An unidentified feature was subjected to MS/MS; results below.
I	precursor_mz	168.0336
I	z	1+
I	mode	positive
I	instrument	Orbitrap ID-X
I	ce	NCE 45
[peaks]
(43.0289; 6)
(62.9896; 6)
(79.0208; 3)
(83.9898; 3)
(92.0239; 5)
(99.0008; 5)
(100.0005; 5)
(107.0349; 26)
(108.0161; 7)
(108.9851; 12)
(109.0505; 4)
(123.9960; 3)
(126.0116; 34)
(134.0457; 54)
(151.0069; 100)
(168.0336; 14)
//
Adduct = [M+H]+
Formula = C5H5N5S
Name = 6-Thioguanine
Smiles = Nc1nc(S)c2[nH]cnc2n1
Reported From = Paris polyphylla
